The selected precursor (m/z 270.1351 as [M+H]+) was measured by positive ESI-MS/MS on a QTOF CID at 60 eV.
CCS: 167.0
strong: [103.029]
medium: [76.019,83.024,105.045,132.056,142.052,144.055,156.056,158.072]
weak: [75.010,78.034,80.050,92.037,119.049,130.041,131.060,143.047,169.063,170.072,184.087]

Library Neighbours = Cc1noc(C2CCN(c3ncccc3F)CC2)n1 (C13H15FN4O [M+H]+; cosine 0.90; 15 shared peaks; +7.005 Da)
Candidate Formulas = C14H15N5O (+0.6 ppm), C14H23NS2 (+2.3 ppm), C13H19NO5 (+5.6 ppm); 16 CHNOPSFCl formulas within 10 ppm
Formula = C14H15N5O
Precursor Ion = C14H16N5O+
Fragments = 158.072 C9H8N3+; 132.056 C7H6N3+; 105.045 C6H5N2+; 103.029 C6H3N2+; 76.019 C5H2N+
Smiles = C1CN(c2ccc(C#N)cn2)CCC1c1nc(C)no1
